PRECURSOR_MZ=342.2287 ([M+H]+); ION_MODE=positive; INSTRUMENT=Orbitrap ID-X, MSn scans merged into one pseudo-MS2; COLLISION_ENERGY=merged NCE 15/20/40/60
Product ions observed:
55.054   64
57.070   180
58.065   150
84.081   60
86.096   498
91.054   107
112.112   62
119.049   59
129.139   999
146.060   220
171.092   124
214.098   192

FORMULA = C19H27N5O
SMILES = CC1(C)CN(C(=O)NCc2ccccc2Cn2cccn2)CCCN1
